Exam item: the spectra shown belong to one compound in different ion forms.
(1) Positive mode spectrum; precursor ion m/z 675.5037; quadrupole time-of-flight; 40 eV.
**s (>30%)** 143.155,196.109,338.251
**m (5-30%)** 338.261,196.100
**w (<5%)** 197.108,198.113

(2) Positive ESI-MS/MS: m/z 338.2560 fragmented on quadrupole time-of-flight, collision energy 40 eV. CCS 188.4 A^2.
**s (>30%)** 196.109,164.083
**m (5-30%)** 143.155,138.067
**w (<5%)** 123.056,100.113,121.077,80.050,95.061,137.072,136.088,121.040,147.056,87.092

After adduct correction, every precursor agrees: 337.2482 from 675.5037 as [2M+H]+, 337.2487 from 338.2560 as [M+H]+.
{"formula": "C17H31N5O2", "fragments": "from the [2M+H]+ precursor, 196.109 C9H14N3O2+, 143.155 C8H19N2+", "smiles": "COCCn1nc(C)c(NC(=O)N2CCN(C)CC2C(C)C)c1C", "name": "N-[1-(2-methoxyethyl)-3,5-dimethyl-1H-pyrazol-4-yl]-4-methyl-2-(propan-2-yl)piperazine-1-carboxamide"}
